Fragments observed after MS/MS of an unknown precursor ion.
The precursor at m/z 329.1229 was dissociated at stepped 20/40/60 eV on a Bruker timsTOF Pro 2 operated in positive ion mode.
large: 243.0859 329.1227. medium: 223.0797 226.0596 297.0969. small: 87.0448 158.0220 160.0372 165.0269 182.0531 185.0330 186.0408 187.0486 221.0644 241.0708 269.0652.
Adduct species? [M+H]+
What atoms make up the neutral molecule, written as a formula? C14H15F3N4O2
Proposed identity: 3-methoxy-N-[3-(5-methyl-1H-1,2,4-triazol-3-yl)-5-(trifluoromethyl)phenyl]propanamide
Structure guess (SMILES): C(=O)(CCOC)Nc1cc(-c2n[nH]c(C)n2)cc(C(F)(F)F)c1
